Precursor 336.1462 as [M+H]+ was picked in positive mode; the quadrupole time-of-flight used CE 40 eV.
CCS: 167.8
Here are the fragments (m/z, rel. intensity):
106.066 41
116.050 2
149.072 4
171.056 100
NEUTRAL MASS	335.1382
FRAGMENTS	171.056 C10H7N2O+; 149.072 C8H9N2O+; 106.066 C7H8N+
FORMULA	C18H17N5O2
RDBE	13
SMILES	NC(=O)Nc1ccc(CNC(=O)c2ccccc2-n2cccn2)cc1
